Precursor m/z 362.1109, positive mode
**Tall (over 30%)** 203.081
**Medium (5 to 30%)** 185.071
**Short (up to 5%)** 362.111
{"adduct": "[M+H]+", "formula": "C18H14F3N3O2", "precursor_ion": "C18H15F3N3O2+", "rdbe": "12", "smiles": "Cc1cc(C(=O)Nc2ccc(OC(F)F)c(F)c2)nn1-c1ccccc1", "instrument": "Orbitrap ID-X", "collision_energy": "NCE 15"}
